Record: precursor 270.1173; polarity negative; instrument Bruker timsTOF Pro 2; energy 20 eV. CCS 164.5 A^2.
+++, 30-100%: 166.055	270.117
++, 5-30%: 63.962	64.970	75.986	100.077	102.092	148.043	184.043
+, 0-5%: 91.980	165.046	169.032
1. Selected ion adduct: [M-H]-
2. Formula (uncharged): C13H21NO3S
3. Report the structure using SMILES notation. CCCC(O)CNS(=O)(=O)Cc1ccccc1C
